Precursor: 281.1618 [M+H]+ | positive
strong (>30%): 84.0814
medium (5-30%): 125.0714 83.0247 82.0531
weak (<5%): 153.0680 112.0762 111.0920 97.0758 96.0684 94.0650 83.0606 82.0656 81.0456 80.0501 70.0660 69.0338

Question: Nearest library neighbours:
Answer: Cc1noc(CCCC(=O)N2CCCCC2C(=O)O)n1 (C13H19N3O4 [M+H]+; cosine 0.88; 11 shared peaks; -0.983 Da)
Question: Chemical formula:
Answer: C13H20N4O3
Question: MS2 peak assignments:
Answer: 125.0714 C6H9N2O+, 84.0814 C5H10N+, 83.0247 C3H3N2O+, 82.0656 C5H8N+, 82.0531 C4H6N2+, 80.0501 C5H6N+, 69.0338 C4H5O+
Question: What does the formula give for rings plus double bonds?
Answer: 6
Question: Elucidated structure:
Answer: C(CCC(=O)NC1CCCCNC1=O)c1nc(C)no1
Question: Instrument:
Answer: Bruker timsTOF Pro 2
Question: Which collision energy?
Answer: 60 eV
